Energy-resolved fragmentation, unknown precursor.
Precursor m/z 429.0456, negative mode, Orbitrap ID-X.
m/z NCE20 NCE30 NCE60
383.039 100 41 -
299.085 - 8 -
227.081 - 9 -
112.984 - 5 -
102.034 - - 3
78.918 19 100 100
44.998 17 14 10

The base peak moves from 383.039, C19H16BrN2O2-, at the lowest energy to 78.918, Br-, at the highest.
1. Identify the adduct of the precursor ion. [M+HCOO]-
2. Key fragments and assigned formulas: 383.039 C19H16BrN2O2-; 78.918 Br-
3. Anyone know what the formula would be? C19H17BrN2O2
4. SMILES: O=C(Nc1cc2c3c(c1)CCC(=O)N3CCC2)c1ccccc1Br
